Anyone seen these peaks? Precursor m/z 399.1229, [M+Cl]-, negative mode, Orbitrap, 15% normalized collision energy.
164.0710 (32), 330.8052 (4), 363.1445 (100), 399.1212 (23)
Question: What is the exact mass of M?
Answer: 364.1535
Question: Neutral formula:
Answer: C20H20N4O3
Question: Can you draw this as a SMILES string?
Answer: CCOC(=O)c1ccc(NC(=O)NCc2ccc(-n3cccn3)cc2)cc1
